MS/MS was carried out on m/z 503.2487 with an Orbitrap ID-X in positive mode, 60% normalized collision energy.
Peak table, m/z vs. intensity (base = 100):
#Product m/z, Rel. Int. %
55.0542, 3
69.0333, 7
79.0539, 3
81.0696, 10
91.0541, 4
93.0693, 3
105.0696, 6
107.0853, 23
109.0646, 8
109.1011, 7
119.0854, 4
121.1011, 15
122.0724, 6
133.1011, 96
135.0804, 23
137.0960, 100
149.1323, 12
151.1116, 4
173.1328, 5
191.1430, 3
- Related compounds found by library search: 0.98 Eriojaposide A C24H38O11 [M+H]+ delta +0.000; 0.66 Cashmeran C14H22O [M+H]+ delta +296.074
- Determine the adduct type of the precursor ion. [M+H]+
- Predicted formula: C24H38O11
